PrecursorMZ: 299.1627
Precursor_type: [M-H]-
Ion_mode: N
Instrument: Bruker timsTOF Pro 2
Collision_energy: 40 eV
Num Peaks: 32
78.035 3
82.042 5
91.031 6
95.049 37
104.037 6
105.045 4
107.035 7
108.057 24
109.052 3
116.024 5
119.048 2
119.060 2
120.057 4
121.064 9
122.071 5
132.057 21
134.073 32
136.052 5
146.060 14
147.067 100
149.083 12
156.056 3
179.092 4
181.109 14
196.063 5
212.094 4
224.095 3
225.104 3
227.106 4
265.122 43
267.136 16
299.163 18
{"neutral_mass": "300.1699", "precursor_ion": "C15H19N6O-", "fragments": "267.136 C14H15N6-; 265.122 C14H13N6-; 147.067 C7H7N4-; 146.060 C9H8NO-; 134.073 C7H8N3-; 132.057 C7H6N3-; 108.057 C5H6N3-; 95.049 C6H7O-", "neutral_losses": "CH4O (methanol) to 267.136", "formula": "C15H20N6O", "groups": "methoxy; tertiary amine; nitrile; pyrrolidine", "smiles": "COC1CC(c2nc(C)n[nH]2)N(Cc2cc(C#N)n(C)c2)C1"}
